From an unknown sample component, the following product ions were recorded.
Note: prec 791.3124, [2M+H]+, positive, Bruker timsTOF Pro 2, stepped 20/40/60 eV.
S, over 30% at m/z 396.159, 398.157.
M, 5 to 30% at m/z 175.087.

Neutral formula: C21H22ClN5O. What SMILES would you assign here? CCc1c(NC(=O)c2ccc(N3CCCC3)nc2)cnn1-c1ccccc1Cl. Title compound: N-[1-(2-chlorophenyl)-5-ethyl-1H-pyrazol-4-yl]-6-(pyrrolidin-1-yl)pyridine-3-carboxamide.
